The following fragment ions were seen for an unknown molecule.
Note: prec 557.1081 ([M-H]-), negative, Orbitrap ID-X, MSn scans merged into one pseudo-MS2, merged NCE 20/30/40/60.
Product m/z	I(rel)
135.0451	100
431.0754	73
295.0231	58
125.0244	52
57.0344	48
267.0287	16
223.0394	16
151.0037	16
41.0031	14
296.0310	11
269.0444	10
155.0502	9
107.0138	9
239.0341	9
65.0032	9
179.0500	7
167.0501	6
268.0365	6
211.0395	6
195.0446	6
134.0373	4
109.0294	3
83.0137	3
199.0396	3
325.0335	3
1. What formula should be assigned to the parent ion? C30H21O11-
2. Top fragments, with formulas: 431.0754 C24H15O8-; 295.0231 C16H7O6-; 135.0451 C8H7O2-; 125.0244 C6H5O3-; 57.0344 C3H5O-
3. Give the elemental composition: C30H22O11
4. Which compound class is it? Phenylpropanoids and polyketides > Flavonoids > Biflavonoids and polyflavonoids
5. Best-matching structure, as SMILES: O=C1CC(c2ccc(O)cc2)Oc2c1c(O)cc(O)c2C1C(=O)c2c(O)cc(O)cc2OC1c1ccc(O)c(O)c1
